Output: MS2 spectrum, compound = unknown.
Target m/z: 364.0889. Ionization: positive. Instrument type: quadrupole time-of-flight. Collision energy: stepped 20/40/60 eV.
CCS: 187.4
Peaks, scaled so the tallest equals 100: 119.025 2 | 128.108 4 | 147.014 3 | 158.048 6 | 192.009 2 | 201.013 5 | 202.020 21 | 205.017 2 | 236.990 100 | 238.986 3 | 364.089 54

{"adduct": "[M+H]+", "formula": "C17H18ClN3O2S", "smiles": "O=C(Nc1ccc(-c2ccc(Cl)s2)nc1)N1CCC2CCC(O)C21"}
